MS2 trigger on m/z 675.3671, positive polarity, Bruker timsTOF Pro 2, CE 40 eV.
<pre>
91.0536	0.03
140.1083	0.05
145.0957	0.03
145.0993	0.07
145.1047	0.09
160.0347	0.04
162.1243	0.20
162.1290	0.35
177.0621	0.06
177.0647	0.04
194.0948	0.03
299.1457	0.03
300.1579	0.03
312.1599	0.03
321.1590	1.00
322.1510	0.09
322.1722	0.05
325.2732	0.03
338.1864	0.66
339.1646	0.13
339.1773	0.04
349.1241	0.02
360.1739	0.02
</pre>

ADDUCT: [2M+H]+
FORMULA: C20H23N3O2
DIAGNOSTIC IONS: 91.0536 = benzyl/tropylium
NAME: 3-[({[(1-phenylcyclobutyl)methyl]carbamoyl}amino)methyl]benzamide
SMILES: NC(=O)c1cccc(CNC(=O)NCC2(c3ccccc3)CCC2)c1
